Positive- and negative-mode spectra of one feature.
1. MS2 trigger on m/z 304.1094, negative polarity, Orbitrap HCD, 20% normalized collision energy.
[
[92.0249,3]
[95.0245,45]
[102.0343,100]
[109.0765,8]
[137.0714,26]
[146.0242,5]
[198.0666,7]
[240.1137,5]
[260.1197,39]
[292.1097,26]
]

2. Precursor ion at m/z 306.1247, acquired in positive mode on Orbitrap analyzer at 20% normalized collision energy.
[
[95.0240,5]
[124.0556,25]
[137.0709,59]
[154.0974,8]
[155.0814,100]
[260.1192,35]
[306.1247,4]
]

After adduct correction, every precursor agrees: 305.1167 from 304.1094 as [M-H]-; 305.1174 from 306.1247 as [M+H]+.
Formula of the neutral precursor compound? C15H16FN3O3
Base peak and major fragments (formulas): from the [M+H]+ precursor, 260.1192 C14H15FN3O+; 154.0974 C7H12N3O+; 137.0709 C7H9N2O+; 124.0556 C7H7FN+; 95.0240 C4H3N2O+
Tentative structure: Fc1ccccc1C(NC(=O)c1ccn(C(C)C)n1)C(=O)O
